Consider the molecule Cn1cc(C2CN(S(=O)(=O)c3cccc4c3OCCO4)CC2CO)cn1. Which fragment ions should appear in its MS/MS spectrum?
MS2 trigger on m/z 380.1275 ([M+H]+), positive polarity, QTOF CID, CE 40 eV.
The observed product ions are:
135.045 100
107.013 62
199.007 55
135.092 31
121.077 30
139.087 26
95.061 26
153.102 26
147.091 23
162.103 11
94.065 9
Collision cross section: 189.3
